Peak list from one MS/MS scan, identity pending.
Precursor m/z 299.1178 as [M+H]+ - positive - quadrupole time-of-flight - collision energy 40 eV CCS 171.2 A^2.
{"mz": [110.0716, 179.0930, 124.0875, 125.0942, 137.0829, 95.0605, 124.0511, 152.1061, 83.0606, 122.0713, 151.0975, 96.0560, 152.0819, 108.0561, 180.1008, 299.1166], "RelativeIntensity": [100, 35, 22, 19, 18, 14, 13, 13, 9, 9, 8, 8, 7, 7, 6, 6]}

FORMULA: C12H18N4O3S
SMILES: Cn1cc(N2CCN(S(=O)(=O)C3(C)CC3)CC2=O)cn1
